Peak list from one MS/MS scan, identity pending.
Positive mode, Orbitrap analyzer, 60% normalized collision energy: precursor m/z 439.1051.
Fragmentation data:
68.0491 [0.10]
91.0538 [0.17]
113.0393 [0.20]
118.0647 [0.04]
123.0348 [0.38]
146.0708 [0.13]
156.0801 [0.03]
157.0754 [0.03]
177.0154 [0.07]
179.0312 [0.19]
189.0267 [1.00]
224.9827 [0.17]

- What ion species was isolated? [M+H]+
- Which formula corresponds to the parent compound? C19H17F3N4O3S
- Proposed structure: O=S(=O)(c1ccc(OC(F)(F)F)cc1)N1CCC(n2cc(-c3ccccc3)nn2)C1
